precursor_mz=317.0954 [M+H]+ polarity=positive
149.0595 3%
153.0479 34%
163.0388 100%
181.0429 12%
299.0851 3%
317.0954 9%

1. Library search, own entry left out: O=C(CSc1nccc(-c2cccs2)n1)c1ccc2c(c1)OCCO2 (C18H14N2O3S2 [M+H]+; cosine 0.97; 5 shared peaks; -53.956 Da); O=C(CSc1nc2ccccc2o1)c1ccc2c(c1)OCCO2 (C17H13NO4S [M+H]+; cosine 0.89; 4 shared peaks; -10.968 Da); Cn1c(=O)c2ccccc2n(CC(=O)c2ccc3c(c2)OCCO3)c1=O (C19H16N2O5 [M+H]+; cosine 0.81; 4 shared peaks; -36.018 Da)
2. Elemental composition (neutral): C16H16N2O3S
3. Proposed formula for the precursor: C16H17N2O3S+
4. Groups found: ketone, thioether, benzene ring, pyrimidine
5. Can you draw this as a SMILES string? Cc1cc(C)nc(SCC(=O)c2ccc3c(c2)OCCO3)n1
6. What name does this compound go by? 1-(2,3-dihydro-1,4-benzodioxin-6-yl)-2-[(4,6-dimethyl-2-pyrimidinyl)sulfanyl]ethanone
7. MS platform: Orbitrap ID-X
8. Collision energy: NCE 30
